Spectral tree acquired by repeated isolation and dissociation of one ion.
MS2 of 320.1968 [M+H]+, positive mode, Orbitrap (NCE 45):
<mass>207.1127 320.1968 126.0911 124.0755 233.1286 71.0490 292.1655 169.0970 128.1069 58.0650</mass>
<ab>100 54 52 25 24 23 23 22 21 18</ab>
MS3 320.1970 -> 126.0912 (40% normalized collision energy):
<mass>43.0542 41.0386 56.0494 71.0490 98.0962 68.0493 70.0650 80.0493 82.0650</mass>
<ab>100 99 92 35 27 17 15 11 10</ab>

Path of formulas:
C17H26N3O3+ -(C10H14N2O2)-> C7H12NO+
What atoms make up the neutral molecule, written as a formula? C17H25N3O3
Which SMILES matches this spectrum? O=C(c1noc2c1CCCC2)N1CCCN(C2CCOC2)CC1
Which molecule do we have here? 3-[4-(oxolan-3-yl)-1,4-diazepane-1-carbonyl]-4,5,6,7-tetrahydro-1,2-benzoxazole
